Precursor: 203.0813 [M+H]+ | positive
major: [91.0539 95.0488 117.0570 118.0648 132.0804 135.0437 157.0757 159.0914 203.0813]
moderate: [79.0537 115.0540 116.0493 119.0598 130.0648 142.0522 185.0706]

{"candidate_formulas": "C11H10N2O2 (-1.0 ppm), C8H14ClF3 (+2.0 ppm), C6H11ClN6 (+3.2 ppm)", "formula": "C11H10N2O2", "neutral_losses": "H2O (water) to 185.0706; CO2 (carbon dioxide) to 159.0914; CH2O2 (formic acid (or H2O + CO)) to 157.0757", "groups": "carboxylic acid, benzene ring, pyrazole", "smiles": "Cc1ccn(-c2ccccc2C(=O)O)n1", "instrument": "Orbitrap ID-X", "collision_energy": "45% (normalized)"}
